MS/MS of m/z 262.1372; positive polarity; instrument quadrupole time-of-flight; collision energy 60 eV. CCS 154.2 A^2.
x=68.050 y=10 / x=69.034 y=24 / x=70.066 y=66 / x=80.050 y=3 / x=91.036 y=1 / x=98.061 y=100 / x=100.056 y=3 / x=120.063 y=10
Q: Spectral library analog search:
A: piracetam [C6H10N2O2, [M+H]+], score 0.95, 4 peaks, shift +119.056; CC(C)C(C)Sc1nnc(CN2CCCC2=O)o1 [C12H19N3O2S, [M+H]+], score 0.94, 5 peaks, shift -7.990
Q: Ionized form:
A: [M+H]+
Q: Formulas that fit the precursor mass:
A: C14H19N3S (-0.2 ppm), C12H21FNO2P (+2.0 ppm), C11H17F2N3O2 (+4.0 ppm), C13H24ClNS (-7.2 ppm), C6H18ClF2N7 (+7.3 ppm); 12 CHNOPSFCl formulas within 10 ppm
Q: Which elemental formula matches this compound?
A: C11H17F2N3O2
Q: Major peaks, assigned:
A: 120.063 C5H8F2N+, 98.061 C5H8NO+, 70.066 C4H8N+, 69.034 C4H5O+, 68.050 C4H6N+
Q: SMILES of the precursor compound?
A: C1CCC(=O)N1CC(=O)NC1CNCCC1(F)F
